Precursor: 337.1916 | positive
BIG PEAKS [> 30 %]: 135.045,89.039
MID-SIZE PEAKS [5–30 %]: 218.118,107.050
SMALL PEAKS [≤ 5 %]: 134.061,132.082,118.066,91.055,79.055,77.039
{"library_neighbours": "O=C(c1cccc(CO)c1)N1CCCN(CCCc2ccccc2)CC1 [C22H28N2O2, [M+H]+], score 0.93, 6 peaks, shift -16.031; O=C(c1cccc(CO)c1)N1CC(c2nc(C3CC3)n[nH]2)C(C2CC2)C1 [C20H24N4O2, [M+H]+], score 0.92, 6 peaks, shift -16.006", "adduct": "[M+H]+", "formula": "C21H24N2O2", "diagnostic_ions": "91.055 = benzyl/tropylium, 77.039 = phenyl", "name": "(3-{2-[(2,3-dihydro-1H-indol-1-yl)methyl]pyrrolidine-1-carbonyl}phenyl)methanol", "smiles": "O=C(c1cccc(CO)c1)N1CCCC1CN1CCc2ccccc21", "instrument": "Bruker timsTOF Pro 2", "collision_energy": "60 eV", "ccs": "185.8"}
